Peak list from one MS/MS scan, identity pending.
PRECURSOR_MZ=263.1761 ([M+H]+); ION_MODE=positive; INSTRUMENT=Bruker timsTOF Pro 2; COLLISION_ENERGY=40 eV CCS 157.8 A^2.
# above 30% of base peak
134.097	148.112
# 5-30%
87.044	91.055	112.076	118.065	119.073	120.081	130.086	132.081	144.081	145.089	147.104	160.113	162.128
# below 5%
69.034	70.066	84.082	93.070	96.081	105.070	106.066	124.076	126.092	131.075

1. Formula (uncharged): C15H22N2O2
2. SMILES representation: CC1CN(C)c2ccccc2CN1CCCC(=O)O
